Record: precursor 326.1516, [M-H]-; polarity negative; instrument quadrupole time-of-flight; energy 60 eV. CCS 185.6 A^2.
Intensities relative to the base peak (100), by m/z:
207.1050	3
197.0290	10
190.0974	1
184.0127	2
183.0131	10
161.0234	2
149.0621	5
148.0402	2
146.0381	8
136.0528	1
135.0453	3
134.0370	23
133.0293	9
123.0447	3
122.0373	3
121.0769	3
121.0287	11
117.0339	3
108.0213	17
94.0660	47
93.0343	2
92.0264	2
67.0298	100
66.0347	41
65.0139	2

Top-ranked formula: C18H21N3O3. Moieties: amide, methoxy, benzene ring, pyrazole. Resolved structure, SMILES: COc1ccc2c(c1)OCC(NC(=O)c1ccnn1C1CCC1)C2. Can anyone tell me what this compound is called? 1-cyclobutyl-N-(7-methoxy-3,4-dihydro-2H-1-benzopyran-3-yl)-1H-pyrazole-5-carboxamide.
